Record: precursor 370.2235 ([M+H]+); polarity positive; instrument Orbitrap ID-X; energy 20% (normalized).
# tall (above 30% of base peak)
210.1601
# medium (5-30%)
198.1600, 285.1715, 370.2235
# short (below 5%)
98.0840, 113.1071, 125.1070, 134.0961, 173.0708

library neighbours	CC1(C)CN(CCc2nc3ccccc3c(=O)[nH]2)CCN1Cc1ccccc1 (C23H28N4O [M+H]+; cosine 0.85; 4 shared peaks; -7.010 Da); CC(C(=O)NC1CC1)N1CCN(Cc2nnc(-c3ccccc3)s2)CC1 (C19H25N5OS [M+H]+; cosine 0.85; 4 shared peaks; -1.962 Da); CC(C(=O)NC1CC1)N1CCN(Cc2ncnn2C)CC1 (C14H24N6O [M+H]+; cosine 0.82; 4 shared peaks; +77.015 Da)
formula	C20H27N5O2
smiles	c1ccc(-c2noc(CCN3CCN(C(C)C(=O)NC4CC4)CC3)n2)cc1
name	N-cyclopropyl-2-{4-[2-(3-phenyl-1,2,4-oxadiazol-5-yl)ethyl]piperazin-1-yl}propanamide
